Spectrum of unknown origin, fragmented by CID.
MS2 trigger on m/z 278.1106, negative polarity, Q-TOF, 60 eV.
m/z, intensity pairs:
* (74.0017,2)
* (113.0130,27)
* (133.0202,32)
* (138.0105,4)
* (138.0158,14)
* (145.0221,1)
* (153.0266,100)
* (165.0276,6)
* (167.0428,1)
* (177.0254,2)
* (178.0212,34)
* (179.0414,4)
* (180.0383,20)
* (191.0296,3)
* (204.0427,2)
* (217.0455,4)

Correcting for [M-H]-, the parent compound comes out at 278.1106 + 1.0073 = 279.1179 Da.
Only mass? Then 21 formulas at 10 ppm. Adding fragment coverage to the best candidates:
C14H15F2N3O -1.6 ppm, 97%
C9H21N5OS2 -3.1 ppm, 85%
C12H17N5OS +8.9 ppm, 87%
Fragment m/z 165.0276 (C8H3F2N2-) is derivable from C14H15F2N3O only; C12H17N5OS lacks the atoms for it.
Fragments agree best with C14H15F2N3O, which has 8 rings plus double bonds and a -1.6 ppm error.
My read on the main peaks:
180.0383 C8H4F2N3-, loss of C6H10O
179.0414 C9H5F2N2-, loss of C5H9NO
178.0212 C8H2F2N3-, loss of C6H12O
165.0276 C8H3F2N2-, loss of C6H11NO
The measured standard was 2-[(6,7-difluoroquinazolin-4-yl)amino]cyclohexan-1-ol (C14H15F2N3O), SMILES OC1CCCCC1Nc1ncnc2cc(F)c(F)cc12.
